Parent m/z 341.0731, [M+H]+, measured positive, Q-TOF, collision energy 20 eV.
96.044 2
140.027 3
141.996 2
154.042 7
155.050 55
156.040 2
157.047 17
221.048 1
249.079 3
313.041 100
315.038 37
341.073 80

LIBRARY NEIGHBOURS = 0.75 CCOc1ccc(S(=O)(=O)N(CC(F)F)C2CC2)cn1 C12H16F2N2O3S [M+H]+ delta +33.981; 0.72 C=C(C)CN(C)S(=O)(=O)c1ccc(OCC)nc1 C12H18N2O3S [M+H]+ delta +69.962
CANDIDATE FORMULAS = C15H17ClN2O3S (+2.9 ppm), C21H12N2OS (-3.6 ppm), C14H19Cl2FO4 (+4.1 ppm), C13H19ClFO5P (+4.6 ppm); 117 CHNOPSFCl formulas within 10 ppm
FORMULA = C15H17ClN2O3S
SMILES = CCOc1ccncc1S(=O)(=O)N(CC)c1ccccc1Cl
